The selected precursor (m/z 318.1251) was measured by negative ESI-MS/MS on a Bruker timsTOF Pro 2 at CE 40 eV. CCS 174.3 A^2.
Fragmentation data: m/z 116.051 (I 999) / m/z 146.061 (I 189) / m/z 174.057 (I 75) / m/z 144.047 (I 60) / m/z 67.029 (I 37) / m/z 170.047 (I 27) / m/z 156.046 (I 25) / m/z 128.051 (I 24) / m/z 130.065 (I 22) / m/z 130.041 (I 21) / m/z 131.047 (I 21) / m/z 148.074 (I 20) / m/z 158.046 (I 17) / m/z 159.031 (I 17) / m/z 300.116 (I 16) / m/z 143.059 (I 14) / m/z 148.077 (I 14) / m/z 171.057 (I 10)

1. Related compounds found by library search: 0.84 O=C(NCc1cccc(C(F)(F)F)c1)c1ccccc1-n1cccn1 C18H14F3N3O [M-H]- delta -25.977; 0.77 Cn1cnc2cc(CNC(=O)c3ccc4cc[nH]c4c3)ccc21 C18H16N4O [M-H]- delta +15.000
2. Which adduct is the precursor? [M-H]-
3. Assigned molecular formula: C19H17N3O2
4. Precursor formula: C19H16N3O2-
5. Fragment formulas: 174.057 C10H8NO2-, 146.061 C9H8NO-, 144.047 C9H6NO-, 116.051 C8H6N-, 67.029 C3H3N2-
6. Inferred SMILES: O=C(NC1c2ccccc2CC1O)c1ccccc1-n1cccn1
